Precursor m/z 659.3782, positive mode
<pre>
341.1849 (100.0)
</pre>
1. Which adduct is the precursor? [2M+Na]+
2. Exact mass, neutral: 318.1943
3. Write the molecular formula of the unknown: C18H26N2O3
4. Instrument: Bruker timsTOF Pro 2
5. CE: stepped 20/40/60 eV
6. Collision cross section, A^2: 252.4
